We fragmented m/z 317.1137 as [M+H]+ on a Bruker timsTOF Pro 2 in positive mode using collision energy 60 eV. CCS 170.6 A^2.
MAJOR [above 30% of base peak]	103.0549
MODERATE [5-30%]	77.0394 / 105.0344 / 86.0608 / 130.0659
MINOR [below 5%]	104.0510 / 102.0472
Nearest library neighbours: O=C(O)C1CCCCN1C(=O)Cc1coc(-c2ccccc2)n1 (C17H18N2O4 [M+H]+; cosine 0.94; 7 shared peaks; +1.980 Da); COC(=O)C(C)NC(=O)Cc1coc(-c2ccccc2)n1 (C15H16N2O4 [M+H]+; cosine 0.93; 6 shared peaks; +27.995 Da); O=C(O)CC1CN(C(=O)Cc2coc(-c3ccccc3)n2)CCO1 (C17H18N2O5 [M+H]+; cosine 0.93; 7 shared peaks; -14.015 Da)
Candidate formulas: C17H20N2S2 (-1.2 ppm), C16H16N2O5 (+1.6 ppm), C12H23F2O3PS (-3.0 ppm), C14H13FN6O2 (-6.3 ppm), C11H14F2N6O3 (-9.9 ppm); 58 CHNOPSFCl formulas within 10 ppm
Which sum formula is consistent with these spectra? C16H16N2O5
Any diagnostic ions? 77.0394 = phenyl
How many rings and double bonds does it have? 10
Canonical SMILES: O=C(O)C1CN(C(=O)Cc2coc(-c3ccccc3)n2)CCO1
